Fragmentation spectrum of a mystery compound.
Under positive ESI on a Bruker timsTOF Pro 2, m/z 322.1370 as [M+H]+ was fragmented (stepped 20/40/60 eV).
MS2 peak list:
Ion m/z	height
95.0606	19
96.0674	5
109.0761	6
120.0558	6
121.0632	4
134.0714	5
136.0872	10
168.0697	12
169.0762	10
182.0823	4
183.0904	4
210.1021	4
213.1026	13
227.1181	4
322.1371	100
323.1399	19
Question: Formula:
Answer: C16H17F2N3O2
Question: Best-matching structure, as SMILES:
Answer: Cc1nccnc1N1CCOC(c2cccc(OC(F)F)c2)C1
